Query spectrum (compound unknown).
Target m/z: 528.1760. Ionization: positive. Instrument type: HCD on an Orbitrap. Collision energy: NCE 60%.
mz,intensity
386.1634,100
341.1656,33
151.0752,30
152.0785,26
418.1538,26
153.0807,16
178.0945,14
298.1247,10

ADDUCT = [M]+
FORMULA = C29H26N3O7+
SMILES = CN(C)c1ccc2c(-c3ccc(C(=O)ON4C(=O)CCC4=O)cc3C(=O)O)c3ccc(=[N+](C)C)cc-3oc2c1
